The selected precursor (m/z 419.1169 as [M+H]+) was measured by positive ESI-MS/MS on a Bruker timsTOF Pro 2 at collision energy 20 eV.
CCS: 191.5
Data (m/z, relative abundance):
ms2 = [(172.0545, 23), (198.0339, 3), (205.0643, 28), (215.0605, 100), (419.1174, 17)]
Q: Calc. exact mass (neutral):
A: 418.1087
Q: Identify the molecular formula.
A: C17H18F4N4O2S
Q: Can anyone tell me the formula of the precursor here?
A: C17H19F4N4O2S+
Q: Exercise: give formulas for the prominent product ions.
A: 172.0545 C6H10N3OS+
Q: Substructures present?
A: urea, benzene ring, trifluoromethyl, aryl fluoride
Q: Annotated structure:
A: CC(C)(NC(=O)Nc1nnc(C2CCCO2)s1)c1ccc(F)c(C(F)(F)F)c1
